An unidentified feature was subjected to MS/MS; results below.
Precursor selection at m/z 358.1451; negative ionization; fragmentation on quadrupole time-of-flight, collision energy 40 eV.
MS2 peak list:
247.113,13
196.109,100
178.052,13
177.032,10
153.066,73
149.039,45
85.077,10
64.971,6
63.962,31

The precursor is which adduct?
[M-H]-
So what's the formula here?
C15H25N3O5S
SMILES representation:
O=C(NC1CC1)C(=O)N1CCN(S(=O)(=O)CC2CCCCO2)CC1
